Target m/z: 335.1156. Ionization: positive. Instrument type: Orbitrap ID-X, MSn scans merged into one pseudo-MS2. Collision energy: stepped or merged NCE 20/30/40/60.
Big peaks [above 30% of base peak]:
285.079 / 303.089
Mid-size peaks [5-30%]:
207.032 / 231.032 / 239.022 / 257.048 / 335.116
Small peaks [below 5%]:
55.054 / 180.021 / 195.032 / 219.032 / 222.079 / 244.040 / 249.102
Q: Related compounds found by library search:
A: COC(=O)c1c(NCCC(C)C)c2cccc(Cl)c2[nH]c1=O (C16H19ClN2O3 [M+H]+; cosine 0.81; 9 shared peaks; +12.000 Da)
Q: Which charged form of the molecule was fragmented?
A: [M+H]+
Q: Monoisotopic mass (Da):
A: 334.1084
Q: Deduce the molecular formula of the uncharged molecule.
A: C17H19ClN2O3
Q: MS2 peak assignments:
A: 303.089 C16H16ClN2O2+; 285.079 C16H14ClN2O+; 257.048 C14H10ClN2O+; 239.022 C10H8ClN2O3+; 231.032 C12H8ClN2O+; 207.032 C10H8ClN2O+
Q: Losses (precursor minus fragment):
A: CH4O (methanol) to 303.089
Q: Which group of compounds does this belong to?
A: Quinolones and derivatives
Q: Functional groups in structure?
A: ester, methoxy, benzene ring, pyridine, aryl chloride
Q: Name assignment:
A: METHYL 8-CHLORO-4-(CYCLOHEXYLAMINO)-2-OXO-1,2-DIHYDROQUINOLINE-3-CARBOXYLATE
Q: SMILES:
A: COC(=O)c1c(NC2CCCCC2)c2cccc(Cl)c2[nH]c1=O
